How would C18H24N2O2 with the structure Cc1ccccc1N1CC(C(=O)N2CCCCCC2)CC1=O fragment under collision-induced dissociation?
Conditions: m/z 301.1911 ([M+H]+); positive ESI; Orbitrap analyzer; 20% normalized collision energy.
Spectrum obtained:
<pre>
120.0806;69,
154.1226;2,
182.1175;81,
212.0818;9,
301.1910;100
</pre>
